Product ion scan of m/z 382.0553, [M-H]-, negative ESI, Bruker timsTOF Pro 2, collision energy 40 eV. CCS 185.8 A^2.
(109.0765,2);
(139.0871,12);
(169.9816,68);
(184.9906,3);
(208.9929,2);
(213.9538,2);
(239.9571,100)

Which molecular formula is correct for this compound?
C15H15ClFN5O2S
What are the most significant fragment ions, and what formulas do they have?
169.9816 C7H2ClFNO-
What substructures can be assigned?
thioether, benzene ring, aryl fluoride, aryl chloride
Enter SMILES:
Fc1cc(Cl)c2oc(SCc3nnnn3CC3CCOCC3)nc2c1
